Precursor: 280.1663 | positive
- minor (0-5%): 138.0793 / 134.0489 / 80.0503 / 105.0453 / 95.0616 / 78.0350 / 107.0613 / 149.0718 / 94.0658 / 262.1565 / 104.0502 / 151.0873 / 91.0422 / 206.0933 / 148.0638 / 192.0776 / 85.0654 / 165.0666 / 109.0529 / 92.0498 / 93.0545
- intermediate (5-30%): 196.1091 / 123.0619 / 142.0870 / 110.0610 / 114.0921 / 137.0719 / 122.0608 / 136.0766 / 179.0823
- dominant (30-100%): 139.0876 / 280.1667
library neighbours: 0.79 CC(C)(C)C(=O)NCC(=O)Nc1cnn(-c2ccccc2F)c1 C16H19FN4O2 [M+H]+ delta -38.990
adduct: [M+H]+
candidate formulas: C11H22FN3O4 (-1.5 ppm), C14H21N3O3 (+2.6 ppm), C8H22N7O2P (+6.3 ppm); 11 CHNOPSFCl formulas within 10 ppm
formula: C14H21N3O3
fragments: 196.1091 C9H14N3O2+, 142.0870 C7H12NO2+, 139.0876 C7H11N2O+, 114.0921 C6H12NO+, 110.0610 C6H8NO+
smiles: COc1cc(CNC(=O)CNC(=O)C(C)(C)C)ccn1
instrument: Bruker timsTOF Pro 2
collision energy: 20/40/60 eV combined
ccs: 164.6
